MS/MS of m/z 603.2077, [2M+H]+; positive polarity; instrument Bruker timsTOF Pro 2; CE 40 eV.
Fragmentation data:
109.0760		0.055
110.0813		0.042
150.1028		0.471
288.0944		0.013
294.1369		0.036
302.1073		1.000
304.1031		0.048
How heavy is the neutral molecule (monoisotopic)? 301.0997. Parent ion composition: C28H31N10O2S2+. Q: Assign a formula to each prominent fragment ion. 302.1073 C14H16N5OS+, 150.1028 C8H12N3+, 109.0760 C6H9N2+. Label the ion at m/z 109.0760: C6H9N2+. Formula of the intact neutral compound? C14H15N5OS. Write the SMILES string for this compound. s1cccc1-c1noc(CN2CCc3c(ncn3C)C2)n1.
